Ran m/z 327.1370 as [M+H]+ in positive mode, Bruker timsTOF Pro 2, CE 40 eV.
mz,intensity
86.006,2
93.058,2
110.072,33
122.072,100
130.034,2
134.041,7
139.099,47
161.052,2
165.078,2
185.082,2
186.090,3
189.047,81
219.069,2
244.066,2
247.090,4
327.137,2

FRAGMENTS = 189.047 C10H6FN2O+; 110.072 C5H8N3+
FORMULA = C16H15FN6O
SMILES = O=C(NCc1nnc2n1CCC2)c1cc(-c2ccc(F)cc2)[nH]n1
